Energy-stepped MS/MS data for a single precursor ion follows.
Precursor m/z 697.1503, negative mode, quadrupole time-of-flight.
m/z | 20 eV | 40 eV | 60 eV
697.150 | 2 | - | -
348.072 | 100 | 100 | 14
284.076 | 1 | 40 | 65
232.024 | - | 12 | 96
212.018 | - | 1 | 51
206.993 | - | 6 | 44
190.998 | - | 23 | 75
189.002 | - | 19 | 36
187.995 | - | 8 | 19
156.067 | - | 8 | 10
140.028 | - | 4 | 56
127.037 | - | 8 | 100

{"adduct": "[2M-H]-", "fragments": "212.018 C9H7FNO2S-; 190.998 C7H5F2O2S-", "formula": "C14H17F2NO5S", "smiles": "Cc1cc(F)c(S(=O)(=O)N2CC(C)(C)OCC2C(=O)O)cc1F"}
